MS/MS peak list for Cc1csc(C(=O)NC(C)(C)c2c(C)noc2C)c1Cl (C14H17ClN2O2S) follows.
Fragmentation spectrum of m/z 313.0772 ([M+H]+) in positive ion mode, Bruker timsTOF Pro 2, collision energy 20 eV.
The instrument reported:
96.081 / 7.0 C6H10N+
138.092 / 100.0 C8H12NO+
158.967 / 11.9 C6H4ClOS+
175.994 / 13.9 C6H7ClNOS+
216.025 / 6.3 C9H11ClNOS+
313.078 / 38.5 C14H18ClN2O2S+
